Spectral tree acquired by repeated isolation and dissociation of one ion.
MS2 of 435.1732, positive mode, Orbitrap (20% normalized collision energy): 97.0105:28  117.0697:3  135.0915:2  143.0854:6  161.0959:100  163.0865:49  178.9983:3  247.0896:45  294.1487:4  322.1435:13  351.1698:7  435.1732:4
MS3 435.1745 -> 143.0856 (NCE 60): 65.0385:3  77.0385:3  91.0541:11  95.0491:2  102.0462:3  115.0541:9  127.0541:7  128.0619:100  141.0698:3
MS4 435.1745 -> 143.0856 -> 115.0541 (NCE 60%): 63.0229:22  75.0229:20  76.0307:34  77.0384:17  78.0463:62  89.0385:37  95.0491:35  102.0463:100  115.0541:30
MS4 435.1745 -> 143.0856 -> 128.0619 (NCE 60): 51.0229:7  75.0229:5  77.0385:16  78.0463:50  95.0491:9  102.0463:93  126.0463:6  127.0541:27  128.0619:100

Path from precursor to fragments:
C25H27N2O3S+ -(C14H16N2O3S)-> C11H11+ -(C2H4)-> C9H7+
C25H27N2O3S+ -(C14H16N2O3S)-> C11H11+ -(CH3)-> C10H8+
Ionized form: [M+H]+
Which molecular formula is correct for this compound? C25H26N2O3S
Connectivity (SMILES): O=C(Cc1ccc(NC(=O)C2(c3ccccc3)CCOCC2)cc1)NCc1cccs1
